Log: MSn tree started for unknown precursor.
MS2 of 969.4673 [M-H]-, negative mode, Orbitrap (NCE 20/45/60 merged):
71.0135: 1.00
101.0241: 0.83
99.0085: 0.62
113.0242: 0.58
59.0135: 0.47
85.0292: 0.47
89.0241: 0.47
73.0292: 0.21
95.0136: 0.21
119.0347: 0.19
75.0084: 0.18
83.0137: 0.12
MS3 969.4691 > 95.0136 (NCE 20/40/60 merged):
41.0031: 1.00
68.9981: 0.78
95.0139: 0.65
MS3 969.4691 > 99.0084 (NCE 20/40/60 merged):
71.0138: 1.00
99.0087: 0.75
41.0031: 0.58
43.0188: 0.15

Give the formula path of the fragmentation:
C48H73O20- -(C43H70O18)-> C5H3O2-
C48H73O20- -(C44H70O17)-> C4H3O3-
Formula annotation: C48H74O20
Any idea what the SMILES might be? CC1(C)CC2C3=CCC4C5(C)CCC(OC6OC(C(=O)O)C(O)C(O)C6OC6OC(CO)C(O)C(O)C6O)C(C)(C)C5CCC4(C)C3(C)C=CC2(C(=O)O)CC1OC1OC(CO)C(O)C(O)C1O
